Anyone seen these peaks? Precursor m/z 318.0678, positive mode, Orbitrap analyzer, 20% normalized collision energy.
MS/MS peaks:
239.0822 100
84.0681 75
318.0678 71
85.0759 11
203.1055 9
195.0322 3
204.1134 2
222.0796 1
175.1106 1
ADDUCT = [M+H]+
FORMULA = C12H16ClN3O3S
SMILES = Cc1c(OCC2=NCCN2)ccc(Cl)c1NS(C)(=O)=O
NAME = Dabuzalgron
